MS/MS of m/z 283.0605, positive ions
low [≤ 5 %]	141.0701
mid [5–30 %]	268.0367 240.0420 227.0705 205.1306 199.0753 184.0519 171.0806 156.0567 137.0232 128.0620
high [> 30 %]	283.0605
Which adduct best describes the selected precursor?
[M+H-2H2O]+
Monoisotopic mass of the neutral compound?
318.0740
Formula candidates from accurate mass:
C16H14O7 (+1.3 ppm), C9H12ClFN8O2 (-3.9 ppm), C11H24Cl2N2S2 (-4.5 ppm); 37 CHNOPSFCl formulas within 5 ppm
Elemental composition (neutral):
C16H14O7
What's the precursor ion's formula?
C16H11O5+
Can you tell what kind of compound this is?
Benzene and substituted derivatives / Benzophenones
What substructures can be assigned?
ester; ketone; phenol; methoxy; benzene ring
Write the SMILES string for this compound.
COC(=O)c1cc(O)cc(O)c1C(=O)c1c(O)cc(C)cc1O
Chemical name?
methyl 2-(2,6-dihydroxy-4-methylbenzoyl)-3,5-dihydroxybenzoate
Organism(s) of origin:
Aspergillus wentii
MS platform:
Orbitrap ID-X
Collision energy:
merged NCE 20/45/60
